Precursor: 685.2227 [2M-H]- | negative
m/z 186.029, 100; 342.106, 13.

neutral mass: 343.1144
formula: C15H16F3N3O3
precursor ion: C30H31F6N6O6-
instrument: Bruker timsTOF Pro 2
collision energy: 60 eV
ccs: 249.0
